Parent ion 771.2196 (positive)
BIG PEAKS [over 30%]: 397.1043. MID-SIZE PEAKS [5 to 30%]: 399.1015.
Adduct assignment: [2M+Na]+
What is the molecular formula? C18H19ClN4O3
Sum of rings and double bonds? 11
MS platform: Bruker timsTOF Pro 2
CE: 40 eV
Collision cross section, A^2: 256.7
